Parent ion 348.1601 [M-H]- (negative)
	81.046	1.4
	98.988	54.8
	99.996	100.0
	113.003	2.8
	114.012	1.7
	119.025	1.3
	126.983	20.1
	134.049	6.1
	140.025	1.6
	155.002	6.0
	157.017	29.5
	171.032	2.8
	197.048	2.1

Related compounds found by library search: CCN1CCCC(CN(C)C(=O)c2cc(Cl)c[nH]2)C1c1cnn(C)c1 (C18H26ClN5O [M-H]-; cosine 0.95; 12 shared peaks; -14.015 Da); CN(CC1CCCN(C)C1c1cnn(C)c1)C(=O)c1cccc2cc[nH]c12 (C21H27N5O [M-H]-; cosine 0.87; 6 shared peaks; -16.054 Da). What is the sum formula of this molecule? C17H24ClN5O. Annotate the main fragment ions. 157.017 C6H6ClN2O-, 99.996 C4H3ClN-, 98.988 C4H2ClN-. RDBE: 8. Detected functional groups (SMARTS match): amide; tertiary amine; piperidine; pyrazole; aryl chloride. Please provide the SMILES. CN(CC1CCCN(C)C1c1ccnn1C)C(=O)c1cc(Cl)c[nH]1. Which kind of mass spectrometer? Bruker timsTOF Pro 2. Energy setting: 60 eV. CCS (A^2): 183.6.
